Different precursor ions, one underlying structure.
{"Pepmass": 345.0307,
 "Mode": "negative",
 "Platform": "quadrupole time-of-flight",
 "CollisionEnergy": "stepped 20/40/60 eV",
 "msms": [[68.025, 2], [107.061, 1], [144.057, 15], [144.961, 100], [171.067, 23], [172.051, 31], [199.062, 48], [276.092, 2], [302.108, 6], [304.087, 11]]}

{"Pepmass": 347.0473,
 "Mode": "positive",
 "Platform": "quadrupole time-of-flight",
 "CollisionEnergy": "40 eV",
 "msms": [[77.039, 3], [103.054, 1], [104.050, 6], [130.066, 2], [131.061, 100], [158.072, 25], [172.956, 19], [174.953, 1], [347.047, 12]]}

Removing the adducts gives 346.0380 from 345.0307 as [M-H]-; 346.0400 from 347.0473 as [M+H]+.
Predicted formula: C16H12Cl2N4O
List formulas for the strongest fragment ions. from the [M+H]+ precursor, 172.956 C7H3Cl2O+; 158.072 C9H8N3+; 104.050 C7H6N+
Structural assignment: O=C(NCc1cccc(-n2cncn2)c1)c1c(Cl)cccc1Cl
